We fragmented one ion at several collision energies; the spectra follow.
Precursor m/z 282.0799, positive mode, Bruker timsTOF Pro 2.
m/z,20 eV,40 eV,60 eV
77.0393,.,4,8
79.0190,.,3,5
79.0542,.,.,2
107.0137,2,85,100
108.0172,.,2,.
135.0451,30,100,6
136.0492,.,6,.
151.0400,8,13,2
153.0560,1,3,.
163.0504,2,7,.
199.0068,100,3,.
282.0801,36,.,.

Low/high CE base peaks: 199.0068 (C8H7O4S+) / 107.0137 (C6H3O2+).
ADDUCT	[M+H-H2O]+
FRAGMENTS	199.0068 C8H7O4S+, 135.0451 C8H7O2+, 107.0137 C6H3O2+
FORMULA	C13H17NO5S
SMILES	CN(C1(CO)CC1)S(=O)(=O)c1ccc2c(c1)OCCO2
